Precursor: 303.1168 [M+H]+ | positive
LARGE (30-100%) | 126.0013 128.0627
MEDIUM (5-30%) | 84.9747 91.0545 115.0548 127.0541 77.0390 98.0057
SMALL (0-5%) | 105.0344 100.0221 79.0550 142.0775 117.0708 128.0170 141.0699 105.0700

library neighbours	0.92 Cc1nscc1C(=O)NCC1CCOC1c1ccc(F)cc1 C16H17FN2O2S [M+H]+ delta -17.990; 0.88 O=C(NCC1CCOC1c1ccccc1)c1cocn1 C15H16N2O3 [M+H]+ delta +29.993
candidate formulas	C10H24Cl2N4S (-1.2 ppm), C16H18N2O2S (+2.1 ppm), C13H16F6O (-3.3 ppm), C13H17ClF2N4 (-4.8 ppm); 49 CHNOPSFCl formulas within 10 ppm
formula	C16H18N2O2S
diagnostic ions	91.0545 = benzyl/tropylium, 77.0390 = phenyl
smiles	Cc1nscc1C(=O)NCC1CCOC1c1ccccc1
instrument	Bruker timsTOF Pro 2
collision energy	60 eV
ccs	169.8
